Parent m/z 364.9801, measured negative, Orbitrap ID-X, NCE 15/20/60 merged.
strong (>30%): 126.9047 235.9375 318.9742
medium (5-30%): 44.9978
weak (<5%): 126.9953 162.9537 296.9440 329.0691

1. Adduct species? [M+HCOO]-
2. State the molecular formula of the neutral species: C10H10FIN2O
3. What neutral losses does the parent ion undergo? CH2O2 (formic acid from the adduct) to 318.9742
4. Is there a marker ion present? 126.9047 = iodide
5. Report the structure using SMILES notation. O=C(Nc1ccc(I)cc1F)NC1CC1
